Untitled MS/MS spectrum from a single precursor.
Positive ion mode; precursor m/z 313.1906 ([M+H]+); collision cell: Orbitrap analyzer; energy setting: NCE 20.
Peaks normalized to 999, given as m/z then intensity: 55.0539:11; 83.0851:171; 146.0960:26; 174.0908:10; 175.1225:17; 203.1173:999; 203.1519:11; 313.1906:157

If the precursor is [M+H]+, then M = 313.1906 - 1.0073 = 312.1833 Da.
Accurate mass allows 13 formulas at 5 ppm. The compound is C19H24N2O2 (-1.5 ppm, 9 rings plus double bonds).
Main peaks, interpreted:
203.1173 C12H15N2O+, loss of C7H10O
83.0851 C6H11+, loss of C13H14N2O2
The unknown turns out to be Praziquantel; its formula is C19H24N2O2 and its SMILES is O=C(C1CCCCC1)N1CC(=O)N2CCc3ccccc3C2C1.
